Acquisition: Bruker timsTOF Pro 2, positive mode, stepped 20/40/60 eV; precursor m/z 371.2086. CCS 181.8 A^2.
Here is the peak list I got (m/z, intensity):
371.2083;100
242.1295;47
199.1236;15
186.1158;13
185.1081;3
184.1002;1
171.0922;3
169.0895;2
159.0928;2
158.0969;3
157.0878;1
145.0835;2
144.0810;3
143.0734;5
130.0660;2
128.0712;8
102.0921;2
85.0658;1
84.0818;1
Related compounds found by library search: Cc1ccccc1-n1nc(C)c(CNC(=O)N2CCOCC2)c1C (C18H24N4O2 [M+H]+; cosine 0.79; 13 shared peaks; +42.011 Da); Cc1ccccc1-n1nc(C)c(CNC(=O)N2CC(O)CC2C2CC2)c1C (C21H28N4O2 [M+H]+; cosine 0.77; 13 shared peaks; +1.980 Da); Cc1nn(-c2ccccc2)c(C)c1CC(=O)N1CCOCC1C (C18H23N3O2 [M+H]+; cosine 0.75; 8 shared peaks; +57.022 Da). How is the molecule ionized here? [M+H]+. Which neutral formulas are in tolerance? C20H26N4O3 (+2.2 ppm), C17H36ClO4P (-7.2 ppm), C18H25F3N4O (+8.9 ppm); 56 CHNOPSFCl formulas within 10 ppm. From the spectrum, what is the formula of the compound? C20H26N4O3. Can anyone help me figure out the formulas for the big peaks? 242.1295 C14H16N3O+, 199.1236 C13H15N2+, 186.1158 C12H14N2+. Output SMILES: Cc1cc(C)n(-c2ccc(CCNC(=O)C(=O)N3CCC(CO)C3)cc2)n1.
